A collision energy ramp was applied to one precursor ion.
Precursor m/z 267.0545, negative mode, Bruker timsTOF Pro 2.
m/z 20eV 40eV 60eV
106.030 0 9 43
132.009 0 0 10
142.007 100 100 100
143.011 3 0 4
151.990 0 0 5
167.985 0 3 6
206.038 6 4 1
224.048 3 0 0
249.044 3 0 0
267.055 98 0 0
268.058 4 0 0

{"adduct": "[M-H]-", "fragments": "142.007 C6H5ClNO-; 106.030 C6H4NO-", "formula": "C12H13ClN2O3", "name": "N-(5-chloro-2-hydroxyphenyl)-6-oxopiperidine-3-carboxamide", "smiles": "O=C1CCC(C(=O)Nc2cc(Cl)ccc2O)CN1"}
